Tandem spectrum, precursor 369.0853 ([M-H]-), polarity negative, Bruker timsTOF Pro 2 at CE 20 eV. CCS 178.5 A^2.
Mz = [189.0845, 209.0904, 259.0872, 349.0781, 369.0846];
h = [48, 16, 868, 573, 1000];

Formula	C12H17F3N4O4S
Fragments	349.0781 C12H15F2N4O4S-; 259.0872 C9H15N4O3S-; 189.0845 C8H11F2N2O-
Neutral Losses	FH (hydrogen fluoride) to 349.0781
Smiles	Cc1onc(N)c1S(=O)(=O)NC1CCN(C(=O)CC(F)(F)F)CC1
